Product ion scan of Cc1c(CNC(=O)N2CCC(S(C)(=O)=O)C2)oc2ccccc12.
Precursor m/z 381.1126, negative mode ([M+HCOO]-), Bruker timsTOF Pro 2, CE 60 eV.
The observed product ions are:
63.9624: 12 O2S-; 78.9859: 100 CH3O2S-; 117.0038: 3; 131.0498: 18 C9H7O-; 133.0658: 100 C9H9O-; 148.0422: 2 C5H10NO2S-; 160.0767: 11 C10H10NO-; 161.0749: 3 C6H13N2OS-; 173.0224: 3; 183.0819: 3; 186.0532: 3; 187.0575: 3
Collision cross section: 191.5
